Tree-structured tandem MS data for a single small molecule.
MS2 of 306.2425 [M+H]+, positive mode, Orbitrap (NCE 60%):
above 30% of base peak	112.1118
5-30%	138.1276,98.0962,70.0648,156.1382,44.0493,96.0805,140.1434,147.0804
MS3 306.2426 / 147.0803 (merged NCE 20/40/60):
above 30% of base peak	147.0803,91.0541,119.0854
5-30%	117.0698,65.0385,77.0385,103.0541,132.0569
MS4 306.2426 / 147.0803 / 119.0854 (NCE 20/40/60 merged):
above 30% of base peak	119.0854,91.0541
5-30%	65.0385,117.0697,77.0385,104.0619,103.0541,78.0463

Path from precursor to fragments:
C19H32NO2+, minus C9H21NO gives C10H11O+, minus CO gives C9H11+
What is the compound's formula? C19H31NO2. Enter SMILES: Cc1ccc(C(C)C)c(OCC(O)CN2CCC(C)CC2)c1.
